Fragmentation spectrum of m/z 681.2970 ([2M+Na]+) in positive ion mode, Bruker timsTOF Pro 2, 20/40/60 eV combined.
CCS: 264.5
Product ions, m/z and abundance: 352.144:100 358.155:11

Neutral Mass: 329.1540
Formula: C18H20FN3O2
Precursor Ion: C36H40F2N6NaO4+
